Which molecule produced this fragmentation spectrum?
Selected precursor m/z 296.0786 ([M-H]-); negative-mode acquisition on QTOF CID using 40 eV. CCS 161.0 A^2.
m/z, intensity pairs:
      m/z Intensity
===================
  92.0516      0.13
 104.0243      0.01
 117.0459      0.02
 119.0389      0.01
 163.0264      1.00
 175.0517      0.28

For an [M-H]- ion, the uncharged species has mass 296.0786 + 1.0073 = 297.0859 Da.
10 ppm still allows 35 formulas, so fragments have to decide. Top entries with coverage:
C14H11N5O3 -1.1 ppm, 100%
C9H12ClN9O +1.8 ppm, 100%
C11H12FN5O4 -4.9 ppm, 100%
C12H16N3O4P -6.6 ppm, 100%
Tied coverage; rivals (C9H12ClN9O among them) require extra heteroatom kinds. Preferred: C14H11N5O3, -1.1 ppm, RDBE 12.
Annotated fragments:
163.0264 C6H3N4O2-, loss of C8H7NO
92.0516 C6H6N-, loss of C8H4N4O3
Parts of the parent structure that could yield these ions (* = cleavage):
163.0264 *n1c(-c2cnccn2)noc1=O
92.0516 *Nc1ccccc1
Note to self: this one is O=C(Cn1c(-c2cnccn2)noc1=O)Nc1ccccc1, C14H11N5O3.
